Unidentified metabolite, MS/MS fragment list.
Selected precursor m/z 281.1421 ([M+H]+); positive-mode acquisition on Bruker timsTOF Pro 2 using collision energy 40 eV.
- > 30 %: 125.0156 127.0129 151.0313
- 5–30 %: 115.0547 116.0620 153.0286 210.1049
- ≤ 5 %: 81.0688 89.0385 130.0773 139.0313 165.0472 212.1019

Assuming [M+H]+, subtracting the adduct gives 281.1421 - 1.0073 = 280.1348 Da for the neutral.
Mass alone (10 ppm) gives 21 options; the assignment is C15H21ClN2O, error +2.1 ppm, RDBE 6.
Assign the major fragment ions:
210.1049 C12H17ClN+, loss of C3H5NO
151.0313 C9H8Cl+, loss of C6H14N2O
125.0156 C7H6Cl+, loss of C8H16N2O; chlorobenzyl
116.0620 C9H8+, loss of C6H14ClN2O
115.0547 C9H7+, loss of C6H15ClN2O
Q: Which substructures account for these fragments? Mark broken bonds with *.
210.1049 *N1CCCCCC1c1ccc(Cl)cc1
151.0313 *CCC(*)c1ccc(Cl)cc1
125.0156 *C(*)c1ccc(Cl)cc1
Compound: CC(N)C(=O)N1CCCCCC1c1ccc(Cl)cc1; Formula: C15H21ClN2O
